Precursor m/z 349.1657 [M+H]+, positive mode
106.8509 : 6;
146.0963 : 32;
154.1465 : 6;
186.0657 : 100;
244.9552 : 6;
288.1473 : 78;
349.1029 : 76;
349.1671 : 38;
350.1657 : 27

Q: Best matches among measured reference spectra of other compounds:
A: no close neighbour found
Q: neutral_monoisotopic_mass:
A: 348.1586
Q: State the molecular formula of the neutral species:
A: C20H20N4O2
Q: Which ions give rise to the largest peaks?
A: 186.0657 C10H8N3O+, 146.0963 C10H12N+
Q: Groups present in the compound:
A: amide, alcohol, benzene ring, pyridine, pyrazole
Q: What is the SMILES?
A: Cc1c(C(=O)N2CCc3ccccc3C2CO)cnn1-c1ccccn1
Q: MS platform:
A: Bruker timsTOF Pro 2
Q: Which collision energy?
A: 20 eV
Q: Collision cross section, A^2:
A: 185.3
